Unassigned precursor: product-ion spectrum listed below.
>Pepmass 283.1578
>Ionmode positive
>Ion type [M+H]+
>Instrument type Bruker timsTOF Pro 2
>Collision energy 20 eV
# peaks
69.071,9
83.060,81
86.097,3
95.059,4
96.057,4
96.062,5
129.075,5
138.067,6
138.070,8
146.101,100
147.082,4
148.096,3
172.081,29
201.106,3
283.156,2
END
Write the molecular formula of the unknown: C13H22N4OS
Can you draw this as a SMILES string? CC(C)C1CN(C(=O)NCc2cnn(C)c2)CCS1
